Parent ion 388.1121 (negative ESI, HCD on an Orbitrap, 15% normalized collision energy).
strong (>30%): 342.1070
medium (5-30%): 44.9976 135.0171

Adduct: [M+HCOO]-
Formula: C15H16F3N3O3
Fragments: 342.1070 C15H15F3N3O3-, 135.0171 C4H2F3N2-
Smiles: COc1cc(OC)cc(C(=O)NCCn2ccc(C(F)(F)F)n2)c1
